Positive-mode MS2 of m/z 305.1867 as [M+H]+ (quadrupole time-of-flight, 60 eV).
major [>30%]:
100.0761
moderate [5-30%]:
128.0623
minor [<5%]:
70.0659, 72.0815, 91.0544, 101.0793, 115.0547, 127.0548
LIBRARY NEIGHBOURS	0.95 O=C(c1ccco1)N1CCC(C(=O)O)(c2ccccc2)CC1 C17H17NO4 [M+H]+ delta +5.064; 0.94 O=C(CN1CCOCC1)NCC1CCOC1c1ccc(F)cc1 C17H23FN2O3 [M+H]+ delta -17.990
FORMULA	C17H24N2O3
FRAGMENTS	128.0623 C10H8+; 115.0547 C9H7+; 100.0761 C5H10NO+; 70.0659 C4H8N+
SMILES	O=C(CN1CCOCC1)NCC1CCOC1c1ccccc1
NAME	2-(morpholin-4-yl)-N-{[(2S,3R)-2-phenyloxolan-3-yl]methyl}acetamide
